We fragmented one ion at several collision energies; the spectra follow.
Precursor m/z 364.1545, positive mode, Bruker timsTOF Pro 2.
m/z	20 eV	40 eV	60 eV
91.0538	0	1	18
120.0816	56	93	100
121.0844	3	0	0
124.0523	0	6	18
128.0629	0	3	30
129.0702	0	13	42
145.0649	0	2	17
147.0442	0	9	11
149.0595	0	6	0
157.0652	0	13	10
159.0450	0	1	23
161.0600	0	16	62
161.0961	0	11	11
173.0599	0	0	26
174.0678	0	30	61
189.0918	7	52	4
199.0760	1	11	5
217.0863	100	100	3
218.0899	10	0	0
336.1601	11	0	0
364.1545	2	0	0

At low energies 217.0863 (C13H13O3+) dominates the spectrum; 120.0816 (C8H10N+) does so at high energies.
Q: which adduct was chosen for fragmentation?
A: [M+H-NH3]+
Q: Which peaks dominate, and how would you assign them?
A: 336.1601 C21H22NO3+; 217.0863 C13H13O3+; 199.0760 C13H11O2+; 189.0918 C12H13O2+; 174.0678 C11H10O2+; 173.0599 C11H9O2+; 161.0961 C11H13O+; 161.0600 C10H9O2+
Q: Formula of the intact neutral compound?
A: C22H24N2O4
Q: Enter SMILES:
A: COc1ccc2c(c1)C1(CCO2)CC1C(=O)NC(C)(C(N)=O)c1ccccc1
